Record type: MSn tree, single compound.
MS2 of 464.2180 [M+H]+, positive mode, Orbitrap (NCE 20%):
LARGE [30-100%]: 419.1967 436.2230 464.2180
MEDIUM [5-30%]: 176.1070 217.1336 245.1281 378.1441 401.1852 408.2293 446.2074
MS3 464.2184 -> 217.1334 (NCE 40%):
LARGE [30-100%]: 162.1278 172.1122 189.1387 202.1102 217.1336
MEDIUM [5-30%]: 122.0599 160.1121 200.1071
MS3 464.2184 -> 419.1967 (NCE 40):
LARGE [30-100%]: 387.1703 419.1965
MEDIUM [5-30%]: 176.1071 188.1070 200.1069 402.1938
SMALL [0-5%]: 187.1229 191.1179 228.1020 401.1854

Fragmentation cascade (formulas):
C26H30N3O5+ -(C13H13NO4)-> C13H17N2O+
C26H30N3O5+ -(CH3NO)-> C25H27N2O4+
Formula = C26H29N3O5
Smiles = CC1(C)C=Cc2c(ccc3c2[N+]([O-])=C2C3(O)CC34NC(=O)C5(CCCN5C3=O)CC4C2(C)C)O1
Name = (-)-Notoamide U
